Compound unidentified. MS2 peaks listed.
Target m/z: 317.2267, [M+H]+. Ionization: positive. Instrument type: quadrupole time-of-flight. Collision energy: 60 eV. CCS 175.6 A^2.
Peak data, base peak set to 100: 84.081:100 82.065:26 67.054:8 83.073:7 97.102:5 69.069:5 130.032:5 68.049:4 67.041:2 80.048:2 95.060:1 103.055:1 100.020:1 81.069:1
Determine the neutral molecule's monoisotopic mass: 316.2184
State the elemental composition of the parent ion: C16H33N2O2S+
Annotate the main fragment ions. 130.032 C5H8NOS+, 97.102 C7H13+, 84.081 C5H10N+, 83.073 C5H9N+, 82.065 C5H8N+, 69.069 C5H9+, 68.049 C4H6N+, 67.054 C5H7+
Suggest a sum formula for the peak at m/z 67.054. C5H7+
Neutral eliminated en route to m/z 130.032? C11H25NO
Characteristic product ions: 84.081 = tetrahydropyridinium (piperidine type)
Give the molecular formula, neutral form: C16H32N2O2S
Unsaturation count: 2
What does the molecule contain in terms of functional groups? secondary amine, sulfonamide, piperidine
Best-matching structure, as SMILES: CC(C)CS(=O)(=O)N1CCC(NC(C)C2CCCC2)CC1
